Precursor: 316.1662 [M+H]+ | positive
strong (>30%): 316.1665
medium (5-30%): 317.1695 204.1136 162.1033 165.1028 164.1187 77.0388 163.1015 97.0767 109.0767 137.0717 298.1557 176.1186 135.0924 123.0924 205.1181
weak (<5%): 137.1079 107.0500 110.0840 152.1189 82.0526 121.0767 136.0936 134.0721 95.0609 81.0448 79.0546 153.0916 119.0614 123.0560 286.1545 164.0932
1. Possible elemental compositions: C11H27Cl2N5O (-1.1 ppm), C17H21N3O3 (+2.0 ppm), C11H22N7O2P (+5.3 ppm); 34 CHNOPSFCl formulas within 10 ppm
2. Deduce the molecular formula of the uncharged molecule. C17H21N3O3
3. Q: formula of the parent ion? C17H22N3O3+
4. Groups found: amide; benzene ring; imidazole
5. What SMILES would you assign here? CCn1ccnc1C1OCCC1NC(=O)COc1ccccc1
6. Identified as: N-[(2S,3S)-2-(1-ethyl-1H-imidazol-2-yl)oxolan-3-yl]-2-phenoxyacetamide
7. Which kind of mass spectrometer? Bruker timsTOF Pro 2
8. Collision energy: 20/40/60 eV combined
9. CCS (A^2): 176.4
